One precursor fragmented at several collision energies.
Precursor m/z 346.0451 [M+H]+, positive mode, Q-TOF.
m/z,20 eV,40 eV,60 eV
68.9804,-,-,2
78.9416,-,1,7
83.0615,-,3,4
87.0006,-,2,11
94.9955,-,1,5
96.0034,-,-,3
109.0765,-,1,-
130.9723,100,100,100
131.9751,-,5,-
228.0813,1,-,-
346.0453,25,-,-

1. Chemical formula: C13H16ClN3O2S2
2. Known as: 4-[(5-chlorothiophen-2-yl)methyl]-3-(1-methyl-1H-pyrazol-4-yl)-1lambda6-thiomorpholine-1,1-dione
3. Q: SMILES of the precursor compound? Cn1cc(C2CS(=O)(=O)CCN2Cc2ccc(Cl)s2)cn1
